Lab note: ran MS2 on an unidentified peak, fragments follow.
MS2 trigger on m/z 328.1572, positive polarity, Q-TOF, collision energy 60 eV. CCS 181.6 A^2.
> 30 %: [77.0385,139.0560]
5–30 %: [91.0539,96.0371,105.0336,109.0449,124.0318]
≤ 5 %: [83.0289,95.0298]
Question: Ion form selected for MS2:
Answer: [M+H]+
Question: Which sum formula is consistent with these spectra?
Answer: C17H18FN5O
Question: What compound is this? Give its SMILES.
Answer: c1(F)cc(CN2CCN(c3nccnc3C#N)CC2)ccc1OC
